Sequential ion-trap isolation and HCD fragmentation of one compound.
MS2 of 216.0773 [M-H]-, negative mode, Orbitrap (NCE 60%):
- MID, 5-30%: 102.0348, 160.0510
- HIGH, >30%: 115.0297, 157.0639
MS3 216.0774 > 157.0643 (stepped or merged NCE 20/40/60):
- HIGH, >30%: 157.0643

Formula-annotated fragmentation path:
C11H10N3O2- -(C2H3O2)-> C9H7N3-
1. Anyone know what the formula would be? C11H11N3O2
2. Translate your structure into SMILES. Cc1nnc(-c2ccc(C(=O)O)cc2)n1C
